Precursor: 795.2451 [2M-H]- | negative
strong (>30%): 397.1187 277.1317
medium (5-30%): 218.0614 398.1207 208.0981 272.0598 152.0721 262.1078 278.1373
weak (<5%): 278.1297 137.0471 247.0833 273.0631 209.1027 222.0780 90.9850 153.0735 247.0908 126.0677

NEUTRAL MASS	398.1260
FORMULA	C16H22N4O6S
FRAGMENTS	397.1187 C16H21N4O6S-, 272.0598 C11H14NO5S-, 208.0981 C11H14NO3-
SMILES	CCCn1c(O)nnc1S(=O)(=O)C(C)C(=O)Nc1ccc(OC)c(OC)c1
NAME	N-(3,4-dimethoxyphenyl)-2-[(5-hydroxy-4-propyl-4H-1,2,4-triazol-3-yl)sulfonyl]propanamide
INSTRUMENT	Bruker timsTOF Pro 2
COLLISION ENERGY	stepped 20/40/60 eV
CCS	266.4
